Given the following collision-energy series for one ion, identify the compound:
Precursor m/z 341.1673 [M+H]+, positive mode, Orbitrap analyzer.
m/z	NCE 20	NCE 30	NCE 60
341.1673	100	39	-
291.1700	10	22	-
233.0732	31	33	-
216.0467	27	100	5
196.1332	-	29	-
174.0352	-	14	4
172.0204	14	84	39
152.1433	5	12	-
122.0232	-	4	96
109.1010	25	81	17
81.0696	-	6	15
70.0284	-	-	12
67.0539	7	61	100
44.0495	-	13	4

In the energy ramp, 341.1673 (C17H23F2N2O3+) starts as the base peak and 67.0539 (C5H7+) ends as it.
FRAGMENTS	291.1700 C16H23N2O3+, 233.0732 C9H11F2N2O3+, 216.0467 C9H8F2NO3+, 196.1332 C11H18NO2+, 172.0204 C7H4F2NO2+, 152.1433 C10H18N+, 122.0232 C6H4NO2+, 109.1010 C8H13+
FORMULA	C17H22F2N2O3
SMILES	C1N(C(=O)c2ccc(OC(F)F)nc2)CCOC12CCCCCC2
